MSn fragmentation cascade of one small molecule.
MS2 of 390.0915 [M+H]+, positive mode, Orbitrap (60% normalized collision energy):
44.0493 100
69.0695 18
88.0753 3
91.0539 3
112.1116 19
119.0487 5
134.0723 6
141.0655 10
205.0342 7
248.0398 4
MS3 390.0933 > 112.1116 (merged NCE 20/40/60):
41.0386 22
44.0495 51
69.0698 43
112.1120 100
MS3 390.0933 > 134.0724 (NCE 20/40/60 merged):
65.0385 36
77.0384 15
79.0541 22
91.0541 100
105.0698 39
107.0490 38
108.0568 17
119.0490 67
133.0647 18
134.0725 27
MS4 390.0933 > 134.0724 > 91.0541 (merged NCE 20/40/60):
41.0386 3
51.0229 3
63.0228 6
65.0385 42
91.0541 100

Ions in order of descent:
C16H25INO2+ -(C9H11IO2)-> C7H14N+
C16H25INO2+ -(C7H15INO)-> C9H10O+ -(C2H3O)-> C7H7+
- Best-fit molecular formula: C16H24INO2
- Structure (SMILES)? Cc1ccc(OCCOCCNC2CCCC2)c(I)c1
